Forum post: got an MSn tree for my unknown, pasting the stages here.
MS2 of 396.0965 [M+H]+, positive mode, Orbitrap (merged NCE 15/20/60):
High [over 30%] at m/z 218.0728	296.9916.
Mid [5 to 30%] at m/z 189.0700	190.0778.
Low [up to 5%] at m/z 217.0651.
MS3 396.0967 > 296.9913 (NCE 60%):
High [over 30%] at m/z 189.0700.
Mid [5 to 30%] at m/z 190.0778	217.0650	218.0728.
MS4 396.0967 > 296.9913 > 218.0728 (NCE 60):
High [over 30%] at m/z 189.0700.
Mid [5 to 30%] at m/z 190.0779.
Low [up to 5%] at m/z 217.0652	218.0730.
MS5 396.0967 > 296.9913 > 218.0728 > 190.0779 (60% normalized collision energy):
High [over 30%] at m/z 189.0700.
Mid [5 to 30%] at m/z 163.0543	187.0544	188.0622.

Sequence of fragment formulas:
C22H23BrNO+ -(C6H13N)-> C16H10BrO+ -(Br)-> C16H10O+ -(CO)-> C15H10+
Determine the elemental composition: C22H22BrNO. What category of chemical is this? Indanes / Indanones. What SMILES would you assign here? O=C1C(=Cc2ccccc2)C(NC2CCCCC2)c2cc(Br)ccc21.
